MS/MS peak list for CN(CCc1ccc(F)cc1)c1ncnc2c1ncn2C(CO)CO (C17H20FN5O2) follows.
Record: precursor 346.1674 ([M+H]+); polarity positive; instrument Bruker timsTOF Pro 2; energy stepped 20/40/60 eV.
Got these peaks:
346.1678 100 C17H21FN5O2+
123.0615 46 C8H8F+
103.0548 44
77.0389 13 C6H5+
272.1304 13 C14H15FN5+
150.0778 10 C6H8N5+
134.0590 7
148.0622 5 C6H6N5+
222.0984 4 C9H12N5O2+
163.0863 3
224.1139 2 C9H14N5O2+
